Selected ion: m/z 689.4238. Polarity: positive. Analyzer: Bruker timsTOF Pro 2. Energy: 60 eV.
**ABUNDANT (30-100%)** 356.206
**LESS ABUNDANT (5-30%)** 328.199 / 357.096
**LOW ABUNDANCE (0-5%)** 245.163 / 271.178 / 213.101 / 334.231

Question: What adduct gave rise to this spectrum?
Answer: [2M+Na]+
Question: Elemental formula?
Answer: C17H27N5O2
Question: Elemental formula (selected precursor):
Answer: C34H54N10NaO4+
Question: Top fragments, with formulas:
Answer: 356.206 C17H27N5NaO2+; 245.163 C13H22N2NaO+
Question: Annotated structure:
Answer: CC(=O)N1CCCCCC1C1CCN(C(=O)c2cnnn2C)CC1
